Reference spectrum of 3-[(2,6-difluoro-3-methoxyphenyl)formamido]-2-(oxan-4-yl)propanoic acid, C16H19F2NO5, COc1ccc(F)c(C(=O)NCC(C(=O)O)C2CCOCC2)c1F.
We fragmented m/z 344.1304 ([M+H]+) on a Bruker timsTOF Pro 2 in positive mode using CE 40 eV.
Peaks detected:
95.0496	999	C6H7O+
171.0261	440	C8H5F2O2+
67.0546	96	C5H7+
97.0653	83	C6H9O+
93.0702	76	C7H9+
139.0756	64	C8H11O2+
77.0388	54	C6H5+
188.0519	51	C8H8F2NO2+
